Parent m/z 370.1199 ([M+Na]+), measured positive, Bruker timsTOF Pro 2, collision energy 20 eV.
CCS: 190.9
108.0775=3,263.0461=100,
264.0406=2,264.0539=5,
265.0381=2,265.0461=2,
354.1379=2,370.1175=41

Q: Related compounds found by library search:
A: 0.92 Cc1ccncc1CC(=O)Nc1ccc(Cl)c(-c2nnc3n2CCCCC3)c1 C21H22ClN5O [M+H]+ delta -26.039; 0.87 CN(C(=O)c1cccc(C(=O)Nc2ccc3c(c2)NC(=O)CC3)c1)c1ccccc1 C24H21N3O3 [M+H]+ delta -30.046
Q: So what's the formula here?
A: C17H21N3O3S
Q: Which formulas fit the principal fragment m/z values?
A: 263.0461 C10H12N2NaO3S+
Q: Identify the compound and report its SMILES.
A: Cc1ccc(CNC(=O)c2cccc(N3CCCS3(=O)=O)c2)n1C
